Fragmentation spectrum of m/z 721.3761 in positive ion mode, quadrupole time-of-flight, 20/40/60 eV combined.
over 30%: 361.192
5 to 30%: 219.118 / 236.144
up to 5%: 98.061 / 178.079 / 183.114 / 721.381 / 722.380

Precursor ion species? [2M+H]+
Proposed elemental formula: C23H24N2O2
Please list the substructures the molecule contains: amide, lactam, benzene ring
Connectivity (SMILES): O=C1CCCC(C(=O)NCC2CC3c4ccccc4C2c2ccccc23)N1
